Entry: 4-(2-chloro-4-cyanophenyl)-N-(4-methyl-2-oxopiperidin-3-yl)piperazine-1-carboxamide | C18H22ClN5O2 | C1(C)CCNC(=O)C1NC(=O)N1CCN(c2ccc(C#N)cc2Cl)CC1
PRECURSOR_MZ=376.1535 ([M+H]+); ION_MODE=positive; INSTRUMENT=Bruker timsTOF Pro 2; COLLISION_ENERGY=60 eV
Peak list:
strong (>30%): 84.0819 [C5H10N+] 127.0877 [C6H11N2O+] 143.0615 144.0687 [C9H8N2+] 179.0383 [C9H8ClN2+]
medium (5-30%): 83.0503 [C5H7O+] 117.0580 [C8H7N+] 142.0536 155.0826 [C7H11N2O2+] 163.0063 [C8H4ClN2+] 165.0223 [C8H6ClN2+] 206.0491 [C10H9ClN3+]
weak (<5%): 82.0659 [C5H8N+] 100.0769 [C5H10NO+] 111.0934 [C6H11N2+] 112.0771 [C6H10NO+] 116.0501 [C8H6N+] 135.9952 [C7H3ClN+] 191.0374 [C10H8ClN2+] 222.0785 [C11H13ClN3+]
